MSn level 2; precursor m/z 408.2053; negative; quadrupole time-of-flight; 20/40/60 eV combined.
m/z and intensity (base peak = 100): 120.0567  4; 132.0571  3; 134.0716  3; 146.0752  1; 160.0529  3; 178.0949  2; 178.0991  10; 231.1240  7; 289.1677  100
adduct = [M-H]-
neutral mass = 409.2114
precursor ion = C22H26N5O3-
formula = C22H27N5O3
smiles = O=C(Nc1ccc(N2CCOCC2)nc1)C1CCN(C(=O)Nc2ccccc2)CC1
